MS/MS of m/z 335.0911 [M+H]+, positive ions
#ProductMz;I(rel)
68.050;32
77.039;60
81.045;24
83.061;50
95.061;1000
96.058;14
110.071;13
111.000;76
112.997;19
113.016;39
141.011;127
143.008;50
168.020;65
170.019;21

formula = C15H15ClN4O3
fragments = 168.020 C8H7ClNO+; 141.011 C7H6ClO+; 111.000 C6H4Cl+; 95.061 C5H7N2+; 77.039 C6H5+
diagnostic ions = 77.039 = phenyl
smiles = Cn1nccc1CNC(=O)CN1C(=O)COc2ccc(Cl)cc21
name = 2-(6-chloro-3-oxo-3,4-dihydro-2H-1,4-benzoxazin-4-yl)-N-[(1-methyl-1H-pyrazol-5-yl)methyl]acetamide
instrument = Bruker timsTOF Pro 2
collision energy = 60 eV
ccs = 174.3
